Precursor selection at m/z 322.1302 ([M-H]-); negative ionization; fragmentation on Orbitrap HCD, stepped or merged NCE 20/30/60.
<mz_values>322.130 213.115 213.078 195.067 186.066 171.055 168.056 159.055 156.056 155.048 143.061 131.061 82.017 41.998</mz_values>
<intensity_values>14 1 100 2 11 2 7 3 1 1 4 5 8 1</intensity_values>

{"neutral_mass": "323.1382", "fragments": "213.078 C11H9N4O-, 186.066 C10H8N3O-, 168.056 C10H6N3-, 143.061 C9H7N2-, 131.061 C8H7N2-", "formula": "C17H17N5O2", "smiles": "c1cccc2[nH]c(C3=C(O)CN(Cc4c(C)noc4C)C3=N)nc12"}
